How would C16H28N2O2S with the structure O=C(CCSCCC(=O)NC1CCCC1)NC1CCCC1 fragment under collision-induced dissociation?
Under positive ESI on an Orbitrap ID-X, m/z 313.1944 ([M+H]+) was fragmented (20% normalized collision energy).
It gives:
- dominant [over 30%]: 140.107 [C8H14NO+] / 174.095 [C8H16NOS+] / 228.105 [C11H18NO2S+] / 313.194 [C16H29N2O2S+]
- intermediate [5 to 30%]: 86.096 [C5H12N+] / 143.016 [C6H7O2S+] / 227.121 [C11H19N2OS+]
- minor [up to 5%]: 72.044 [C3H6NO+] / 156.084 [C8H14NS+]
